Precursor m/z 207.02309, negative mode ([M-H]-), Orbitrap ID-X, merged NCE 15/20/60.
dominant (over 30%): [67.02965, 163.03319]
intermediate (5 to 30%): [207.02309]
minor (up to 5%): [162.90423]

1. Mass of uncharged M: 208.0306
2. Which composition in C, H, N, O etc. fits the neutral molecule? C9H8N2O2S
3. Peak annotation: 163.03319 C8H7N2S-; 67.02965 C3H3N2-
4. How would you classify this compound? Thiophenes / Thiophene carboxylic acids and derivatives
5. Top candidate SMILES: O=C(O)c1cc(Cn2cccn2)cs1
